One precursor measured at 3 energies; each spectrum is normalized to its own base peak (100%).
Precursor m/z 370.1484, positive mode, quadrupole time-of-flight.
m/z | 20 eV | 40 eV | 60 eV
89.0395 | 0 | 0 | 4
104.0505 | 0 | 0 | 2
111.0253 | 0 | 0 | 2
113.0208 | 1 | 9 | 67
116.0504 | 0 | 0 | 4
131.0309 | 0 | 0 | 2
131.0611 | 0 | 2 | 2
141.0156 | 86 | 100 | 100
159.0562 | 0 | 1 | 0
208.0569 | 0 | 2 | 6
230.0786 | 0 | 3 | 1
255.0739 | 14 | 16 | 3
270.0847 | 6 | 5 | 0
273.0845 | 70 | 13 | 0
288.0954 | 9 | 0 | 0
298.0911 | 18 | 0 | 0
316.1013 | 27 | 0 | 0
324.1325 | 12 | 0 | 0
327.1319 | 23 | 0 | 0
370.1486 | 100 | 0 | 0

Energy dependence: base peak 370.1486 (C19H18F2N5O+) at low CE -> 141.0156 (C7H3F2O+) at high CE.
Question: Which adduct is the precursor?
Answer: [M+H]+
Question: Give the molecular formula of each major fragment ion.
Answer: 316.1013 C15H12F2N5O+, 298.0911 C15H10F2N5+, 141.0156 C7H3F2O+, 113.0208 C6H3F2+
Question: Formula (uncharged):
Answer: C19H17F2N5O
Question: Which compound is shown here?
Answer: 2,5-difluoro-N-(2-methyl-6-{1-[(1R,2R)-2-methylcyclopropyl]-1H-1,2,3,4-tetrazol-5-yl}phenyl)benzamide
Question: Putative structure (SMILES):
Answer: n1nnc(-c2cccc(C)c2NC(=O)c2cc(F)ccc2F)n1C1CC1C
